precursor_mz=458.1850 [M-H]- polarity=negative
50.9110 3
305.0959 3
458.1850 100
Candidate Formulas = C24H30ClN3O4 (-0.5 ppm), C19H39Cl2N3OS2 (+2.4 ppm), C16H27FN9O4P (+3.3 ppm), C25H33NO3S2 (+4.6 ppm); 88 CHNOPSFCl formulas within 5 ppm
Formula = C24H30ClN3O4
Smiles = CCOC(=O)c1c(C)[nH]c(C(=O)N2CCC(CC(=O)NCc3ccccc3Cl)CC2)c1C
Instrument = Orbitrap ID-X
Collision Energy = NCE 20
